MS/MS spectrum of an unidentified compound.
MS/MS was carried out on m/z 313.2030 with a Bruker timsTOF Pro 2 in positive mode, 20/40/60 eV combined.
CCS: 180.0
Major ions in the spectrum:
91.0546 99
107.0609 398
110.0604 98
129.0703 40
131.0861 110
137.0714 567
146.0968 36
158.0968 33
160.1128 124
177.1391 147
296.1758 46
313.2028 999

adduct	[M+H]+
neutral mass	312.1950
diagnostic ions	91.0546 = benzyl/tropylium
formula	C18H24N4O
rdbe	9
smiles	c12c(CN3CC(CN)C(c4ccccc4)C3)n[nH]c1CCOC2
